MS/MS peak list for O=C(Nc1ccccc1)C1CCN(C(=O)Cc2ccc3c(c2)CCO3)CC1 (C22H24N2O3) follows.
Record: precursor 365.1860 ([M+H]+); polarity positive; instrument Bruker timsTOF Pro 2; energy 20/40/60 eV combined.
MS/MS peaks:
peak_list = {77.0390: 4, 79.0548: 4, 84.0812: 20, 94.0655: 6, 103.0546: 4, 105.0704: 9, 112.0762: 88, 133.0654: 100, 205.1342: 16, 272.1284: 3, 365.1870: 64}
Collision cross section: 193.7
